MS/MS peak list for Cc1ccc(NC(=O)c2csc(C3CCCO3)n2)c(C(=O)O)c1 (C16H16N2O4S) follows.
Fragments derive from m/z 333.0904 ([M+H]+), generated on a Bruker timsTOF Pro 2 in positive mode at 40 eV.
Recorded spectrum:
big peaks, above 30% of base peak: m/z 71.049, 134.060, 182.028, 297.069
mid-size peaks, 5-30%: m/z 106.066, 111.986, 164.017, 245.038
